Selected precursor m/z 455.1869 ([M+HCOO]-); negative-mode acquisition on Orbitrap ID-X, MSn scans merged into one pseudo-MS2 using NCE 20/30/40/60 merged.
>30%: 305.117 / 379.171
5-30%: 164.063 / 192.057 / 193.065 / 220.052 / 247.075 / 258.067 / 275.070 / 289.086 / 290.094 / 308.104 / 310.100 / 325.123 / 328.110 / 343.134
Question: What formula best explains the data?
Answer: C22H28F2O5
Question: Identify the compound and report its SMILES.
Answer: C12CC(C)C(O)(C(=O)CO)C1(C)CC(O)C1(F)C2CC(F)C2=CC(=O)C=CC21C
